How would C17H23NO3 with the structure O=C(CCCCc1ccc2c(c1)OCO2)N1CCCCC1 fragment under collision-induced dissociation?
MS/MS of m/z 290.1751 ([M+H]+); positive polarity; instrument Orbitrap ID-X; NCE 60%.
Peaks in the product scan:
dominant (above 30% of base peak):
69.0696 [C5H9+],86.0961 [C5H12N+],112.0754 [C6H10NO+],131.0489 [C9H7O+]
intermediate (5-30%):
41.0385 [C3H5+],84.0804 [C5H10N+],103.0539 [C8H7+],133.0645 [C9H9O+],135.0439 [C8H7O2+],161.0595 [C10H9O2+],168.1380 [C10H18NO+]
minor (below 5%):
70.0648 [C4H8N+],91.0540 [C7H7+],105.0695 [C8H9+],107.0488 [C7H7O+],119.0854 [C9H11+],147.0804 [C10H11O+]
